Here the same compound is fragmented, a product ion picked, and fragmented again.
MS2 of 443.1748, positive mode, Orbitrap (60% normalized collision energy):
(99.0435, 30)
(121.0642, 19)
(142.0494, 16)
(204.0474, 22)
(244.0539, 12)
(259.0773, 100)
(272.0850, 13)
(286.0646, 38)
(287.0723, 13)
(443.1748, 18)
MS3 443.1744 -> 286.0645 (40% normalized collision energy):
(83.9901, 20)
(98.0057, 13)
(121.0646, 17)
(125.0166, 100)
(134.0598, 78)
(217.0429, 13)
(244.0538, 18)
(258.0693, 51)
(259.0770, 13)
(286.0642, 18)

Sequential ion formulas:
C22H27N4O4S+ -(C8H15NO2)-> C14H12N3O2S+
Question: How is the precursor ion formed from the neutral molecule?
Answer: [M+H]+
Question: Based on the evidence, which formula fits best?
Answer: C22H26N4O4S
Question: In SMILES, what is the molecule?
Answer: COc1ccc(-n2c(N(C)C)nc3cc(C(=O)N4CCC5(CC4)OCCO5)sc32)cc1
